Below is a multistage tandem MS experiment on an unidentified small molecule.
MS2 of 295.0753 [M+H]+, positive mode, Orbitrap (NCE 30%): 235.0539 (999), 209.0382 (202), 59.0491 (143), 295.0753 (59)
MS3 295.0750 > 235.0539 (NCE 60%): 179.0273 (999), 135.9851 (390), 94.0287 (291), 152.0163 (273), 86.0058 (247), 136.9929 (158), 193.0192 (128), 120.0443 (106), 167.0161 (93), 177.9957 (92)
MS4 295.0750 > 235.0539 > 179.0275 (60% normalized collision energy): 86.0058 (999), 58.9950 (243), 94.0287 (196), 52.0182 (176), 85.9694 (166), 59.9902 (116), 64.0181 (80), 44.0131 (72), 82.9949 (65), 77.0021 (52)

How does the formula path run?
C13H15N2O4S+ -(C2H4O2)-> C11H11N2O2S+ -(C3H4O)-> C8H7N2OS+
1. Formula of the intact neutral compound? C13H14N2O4S
2. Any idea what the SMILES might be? COC(C)C(=O)Nc1nc2cc3c(cc2s1)OCCO3
